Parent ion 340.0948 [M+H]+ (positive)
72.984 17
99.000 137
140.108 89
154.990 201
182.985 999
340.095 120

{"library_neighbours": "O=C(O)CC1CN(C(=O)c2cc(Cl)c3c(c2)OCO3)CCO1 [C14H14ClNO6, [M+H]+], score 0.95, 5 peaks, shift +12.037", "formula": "C16H18ClNO5", "smiles": "O=C(O)CCC1CCCCN1C(=O)c1cc(Cl)c2c(c1)OCO2", "instrument": "Bruker timsTOF Pro 2", "collision_energy": "stepped 20/40/60 eV", "ccs": "246.0"}
